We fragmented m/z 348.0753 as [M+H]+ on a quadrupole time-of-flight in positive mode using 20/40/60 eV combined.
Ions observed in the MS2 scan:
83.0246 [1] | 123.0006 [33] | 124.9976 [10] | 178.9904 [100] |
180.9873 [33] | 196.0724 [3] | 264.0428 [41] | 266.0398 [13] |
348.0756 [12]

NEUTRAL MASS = 347.0673
PRECURSOR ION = C16H15ClN3O4+
FRAGMENTS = 264.0428 C13H11ClNO3+, 178.9904 C9H4ClO2+, 123.0006 C7H4Cl+
FORMULA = C16H14ClN3O4
RDBE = 11
GROUPS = amide; alcohol; benzene ring; pyrrolidine; furan; aryl chloride
SMILES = Cc1noc(C2CC(O)CN2C(=O)c2cc3cc(Cl)ccc3o2)n1
